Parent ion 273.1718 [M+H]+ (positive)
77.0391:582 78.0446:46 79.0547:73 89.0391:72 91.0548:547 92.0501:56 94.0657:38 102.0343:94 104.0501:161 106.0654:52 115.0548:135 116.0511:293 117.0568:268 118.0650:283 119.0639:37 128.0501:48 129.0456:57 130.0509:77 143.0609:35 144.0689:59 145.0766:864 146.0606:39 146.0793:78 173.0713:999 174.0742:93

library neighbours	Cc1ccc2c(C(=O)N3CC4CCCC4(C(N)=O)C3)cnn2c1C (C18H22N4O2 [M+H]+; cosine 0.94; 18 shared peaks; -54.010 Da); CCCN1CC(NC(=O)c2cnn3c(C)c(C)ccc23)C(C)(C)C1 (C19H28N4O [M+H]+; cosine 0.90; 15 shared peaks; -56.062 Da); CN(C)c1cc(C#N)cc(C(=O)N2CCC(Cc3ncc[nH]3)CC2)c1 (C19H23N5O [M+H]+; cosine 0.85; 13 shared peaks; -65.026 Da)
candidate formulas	C15H20N4O (+3.0 ppm), C13H25N2O2P (-3.1 ppm), C14H25ClN2O (-3.7 ppm), C8H17FN10 (+8.7 ppm); 11 CHNOPSFCl formulas within 10 ppm
formula	C15H20N4O
fragments	173.0713 C10H9N2O+, 145.0766 C9H9N2+, 144.0689 C9H8N2+, 129.0456 C8H5N2+, 128.0501 C9H6N+, 116.0511 C8H6N+, 94.0657 C6H8N+, 92.0501 C6H6N+
smiles	Cc1ccc2c(C(=O)N3CCCC(N)C3)cnn2c1C
instrument	Bruker timsTOF Pro 2
collision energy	60 eV
ccs	166.1
